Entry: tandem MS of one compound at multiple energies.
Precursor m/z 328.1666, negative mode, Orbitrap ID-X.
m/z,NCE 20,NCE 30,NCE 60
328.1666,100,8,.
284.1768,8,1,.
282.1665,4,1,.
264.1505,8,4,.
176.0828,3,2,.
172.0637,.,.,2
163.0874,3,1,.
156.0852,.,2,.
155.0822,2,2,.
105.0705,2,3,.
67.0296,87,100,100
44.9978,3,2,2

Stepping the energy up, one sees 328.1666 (C18H22N3O3-) lose its lead to 67.0296 (C3H3N2-).
{"adduct": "[M-H]-", "fragments": "67.0296 C3H3N2-", "formula": "C18H23N3O3", "smiles": "Cc1ccccc1CNC1CC(Cn2cc(C(=O)O)cn2)CC1O"}
